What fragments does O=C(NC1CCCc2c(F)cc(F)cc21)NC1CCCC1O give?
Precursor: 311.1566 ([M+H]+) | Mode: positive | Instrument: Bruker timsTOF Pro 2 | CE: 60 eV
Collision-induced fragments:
127.0360 [1.000] / 84.0816 [0.172] /
167.0674 [0.164] / 152.0439 [0.084] /
165.0517 [0.042] / 151.0364 [0.040] /
147.0613 [0.039] / 146.0530 [0.026]
